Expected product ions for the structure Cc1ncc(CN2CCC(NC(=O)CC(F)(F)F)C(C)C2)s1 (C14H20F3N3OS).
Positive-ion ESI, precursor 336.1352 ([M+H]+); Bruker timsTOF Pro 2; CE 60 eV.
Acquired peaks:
DOMINANT, >30%: 70.9955,112.0218 | MINOR, <5%: 68.0499
